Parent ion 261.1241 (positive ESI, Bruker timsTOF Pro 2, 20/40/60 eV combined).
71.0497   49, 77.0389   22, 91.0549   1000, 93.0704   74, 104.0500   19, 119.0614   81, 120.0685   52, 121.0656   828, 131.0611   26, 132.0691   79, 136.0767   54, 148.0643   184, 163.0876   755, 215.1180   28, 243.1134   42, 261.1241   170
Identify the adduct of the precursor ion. [M+H]+. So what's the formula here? C14H16N2O3. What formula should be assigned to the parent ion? C14H17N2O3+. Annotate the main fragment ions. 163.0876 C9H11N2O+, 121.0656 C8H9O+, 91.0549 C7H7+. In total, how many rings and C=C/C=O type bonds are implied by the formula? 8. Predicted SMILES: COc1ccccc1Cc1noc(C2CCCO2)n1.
